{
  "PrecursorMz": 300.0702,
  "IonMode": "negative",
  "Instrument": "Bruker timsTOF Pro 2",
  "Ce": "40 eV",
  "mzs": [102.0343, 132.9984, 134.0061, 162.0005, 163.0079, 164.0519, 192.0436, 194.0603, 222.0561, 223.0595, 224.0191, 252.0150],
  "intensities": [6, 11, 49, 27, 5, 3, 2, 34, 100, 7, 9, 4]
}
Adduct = [M-H]-
Formula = C16H15NO3S
Groups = methoxy; nitrile; benzene ring
Smiles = COc1ccc(S(=O)Cc2ccc(C#N)cc2)cc1OC
